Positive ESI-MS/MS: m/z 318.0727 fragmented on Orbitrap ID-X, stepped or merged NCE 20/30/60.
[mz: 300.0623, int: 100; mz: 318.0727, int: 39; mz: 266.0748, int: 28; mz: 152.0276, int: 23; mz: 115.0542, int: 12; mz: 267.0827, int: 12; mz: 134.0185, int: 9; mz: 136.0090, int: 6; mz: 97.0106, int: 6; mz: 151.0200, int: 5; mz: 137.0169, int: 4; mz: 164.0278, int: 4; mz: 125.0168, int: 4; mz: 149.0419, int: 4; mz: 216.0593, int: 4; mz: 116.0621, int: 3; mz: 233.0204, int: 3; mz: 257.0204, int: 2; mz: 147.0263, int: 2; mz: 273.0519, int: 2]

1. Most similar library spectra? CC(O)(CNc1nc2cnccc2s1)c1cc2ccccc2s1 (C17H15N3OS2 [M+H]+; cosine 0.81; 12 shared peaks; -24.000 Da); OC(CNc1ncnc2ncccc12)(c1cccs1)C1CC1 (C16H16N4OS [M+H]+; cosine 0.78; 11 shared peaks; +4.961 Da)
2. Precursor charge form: [M+H]+
3. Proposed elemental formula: C15H15N3OS2
4. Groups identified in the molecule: alcohol, pyridine, thiophene, thiazole
5. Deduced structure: OC(CNc1nc2cnccc2s1)(c1cccs1)C1CC1
